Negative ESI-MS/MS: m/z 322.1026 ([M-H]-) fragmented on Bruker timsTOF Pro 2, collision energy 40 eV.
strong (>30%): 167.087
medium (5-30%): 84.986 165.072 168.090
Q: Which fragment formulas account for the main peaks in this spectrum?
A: 167.087 C13H11-; 165.072 C13H9-; 84.986 C2HN2S-
Q: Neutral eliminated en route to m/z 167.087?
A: C5H5N3OS
Q: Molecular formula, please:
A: C18H17N3OS
Q: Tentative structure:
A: c1ccc(C(c2ccccc2)C(C)NC(=O)c2cnns2)cc1
